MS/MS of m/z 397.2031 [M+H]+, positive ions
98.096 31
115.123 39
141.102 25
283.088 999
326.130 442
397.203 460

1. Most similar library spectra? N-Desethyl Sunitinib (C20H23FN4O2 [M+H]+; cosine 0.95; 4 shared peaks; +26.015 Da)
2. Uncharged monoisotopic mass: 396.1962
3. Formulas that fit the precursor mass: C15H33N4O4PS (-0.5 ppm), C22H25FN4O2 (-0.8 ppm), C15H30F2N6S2 (+4.2 ppm); 38 CHNOPSFCl formulas within 5 ppm
4. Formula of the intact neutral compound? C22H25FN4O2
5. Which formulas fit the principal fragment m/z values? 326.130 C18H17FN3O2+; 283.088 C16H12FN2O2+; 115.123 C6H15N2+; 98.096 C6H12N+
6. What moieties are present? amide; lactam; tertiary amine; benzene ring; pyrrolidine; aryl fluoride
7. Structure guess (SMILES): Cc1[nH]c(C=C2C(=O)Nc3ccc(F)cc32)c(C)c1C(=O)NCCN1CCCC1
8. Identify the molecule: Toceranib
9. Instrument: Orbitrap ID-X
10. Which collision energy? NCE 20%
